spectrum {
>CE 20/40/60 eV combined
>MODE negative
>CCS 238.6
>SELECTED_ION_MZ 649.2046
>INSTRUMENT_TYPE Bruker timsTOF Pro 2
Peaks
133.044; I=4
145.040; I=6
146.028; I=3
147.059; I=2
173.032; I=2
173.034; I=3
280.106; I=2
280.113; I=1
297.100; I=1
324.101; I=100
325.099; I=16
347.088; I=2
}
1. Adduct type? [2M-H]-
2. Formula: C17H15N3O4
3. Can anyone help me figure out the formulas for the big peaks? 324.101 C17H14N3O4-; 173.034 C9H5N2O2-; 145.040 C8H5N2O-
4. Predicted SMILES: O=C(Cn1c(=O)[nH]c2ccccc21)NCc1ccc(C(=O)O)cc1
5. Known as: 4-{[2-(2-oxo-2,3-dihydro-1H-1,3-benzodiazol-1-yl)acetamido]methyl}benzoic acid
